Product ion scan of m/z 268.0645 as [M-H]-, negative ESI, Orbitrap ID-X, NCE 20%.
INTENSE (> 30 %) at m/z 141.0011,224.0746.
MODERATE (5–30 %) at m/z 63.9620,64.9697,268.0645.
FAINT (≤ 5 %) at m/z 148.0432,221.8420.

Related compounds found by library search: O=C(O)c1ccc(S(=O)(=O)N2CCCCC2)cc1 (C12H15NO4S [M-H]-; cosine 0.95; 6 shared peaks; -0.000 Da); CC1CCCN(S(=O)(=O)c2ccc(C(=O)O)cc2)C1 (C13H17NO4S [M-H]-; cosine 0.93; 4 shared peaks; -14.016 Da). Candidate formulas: C15H12ClN3 (-0.7 ppm), C12H15NO4S (-1.5 ppm), C9H13F2NO6 (+2.5 ppm); 10 CHNOPSFCl formulas within 5 ppm. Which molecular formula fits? C12H15NO4S. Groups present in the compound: carboxylic acid; sulfonamide; benzene ring; piperidine. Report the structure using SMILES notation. O=C(O)c1ccccc1S(=O)(=O)N1CCCCC1. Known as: 2-(piperidin-1-ylsulfonyl)benzoic acid.
